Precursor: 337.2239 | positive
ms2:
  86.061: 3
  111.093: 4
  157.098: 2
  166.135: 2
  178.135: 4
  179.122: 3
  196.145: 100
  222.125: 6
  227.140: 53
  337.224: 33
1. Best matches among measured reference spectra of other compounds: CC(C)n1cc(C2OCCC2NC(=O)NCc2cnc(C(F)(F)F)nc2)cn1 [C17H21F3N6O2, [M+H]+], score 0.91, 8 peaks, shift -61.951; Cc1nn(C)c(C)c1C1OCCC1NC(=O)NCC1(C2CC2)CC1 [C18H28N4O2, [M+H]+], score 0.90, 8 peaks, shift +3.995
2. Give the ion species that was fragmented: [M+H]+
3. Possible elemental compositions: C17H28N4O3 (+1.4 ppm), C17H36O2S2 (+2.8 ppm), C15H25FN8 (-5.9 ppm); 19 CHNOPSFCl formulas within 10 ppm
4. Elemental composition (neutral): C17H28N4O3
5. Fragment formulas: 227.140 C11H19N2O3+; 222.125 C11H16N3O2+; 196.145 C10H18N3O+; 178.135 C10H16N3+; 111.093 C6H11N2+
6. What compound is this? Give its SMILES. Cc1nn(C)c(C)c1C1OCCC1NC(=O)NC(C)C1CCOC1
7. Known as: 1-[1-(oxolan-3-yl)ethyl]-3-[(2R,3S)-2-(1,3,5-trimethyl-1H-pyrazol-4-yl)oxolan-3-yl]urea
8. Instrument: Bruker timsTOF Pro 2
9. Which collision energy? 20 eV
10. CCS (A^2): 173.6
